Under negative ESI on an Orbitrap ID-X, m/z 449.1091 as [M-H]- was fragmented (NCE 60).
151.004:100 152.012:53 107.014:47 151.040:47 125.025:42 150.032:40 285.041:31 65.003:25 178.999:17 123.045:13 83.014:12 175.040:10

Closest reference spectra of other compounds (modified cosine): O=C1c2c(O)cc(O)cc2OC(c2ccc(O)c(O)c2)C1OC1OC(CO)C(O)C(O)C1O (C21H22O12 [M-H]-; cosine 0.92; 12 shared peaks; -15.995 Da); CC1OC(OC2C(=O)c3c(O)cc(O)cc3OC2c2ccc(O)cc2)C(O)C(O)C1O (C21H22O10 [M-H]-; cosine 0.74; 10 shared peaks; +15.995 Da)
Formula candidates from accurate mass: C21H22O11 (+0.4 ppm), C13H17F3N10O3S (+1.3 ppm), C16H16F2N10O2S (+3.8 ppm); 162 CHNOPSFCl formulas within 5 ppm
Which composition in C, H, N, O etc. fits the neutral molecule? C21H22O11
Identify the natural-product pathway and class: Shikimates and Phenylpropanoids > Flavonoids
Identify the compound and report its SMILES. CC1OC(OC2C(=O)c3c(O)cc(O)cc3OC2c2ccc(O)c(O)c2)C(O)C(O)C1O
